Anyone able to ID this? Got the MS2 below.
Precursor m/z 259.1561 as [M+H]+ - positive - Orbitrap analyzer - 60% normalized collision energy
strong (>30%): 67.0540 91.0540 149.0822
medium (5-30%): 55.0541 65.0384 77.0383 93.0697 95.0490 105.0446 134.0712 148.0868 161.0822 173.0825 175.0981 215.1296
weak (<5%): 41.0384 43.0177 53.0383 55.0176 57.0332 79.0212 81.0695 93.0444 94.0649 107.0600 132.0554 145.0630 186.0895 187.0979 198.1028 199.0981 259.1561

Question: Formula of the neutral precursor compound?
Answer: C14H18N4O
Question: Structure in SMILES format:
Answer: N1(c2nnc(C)c(C)c2C#N)C2CCC1CC(O)C2
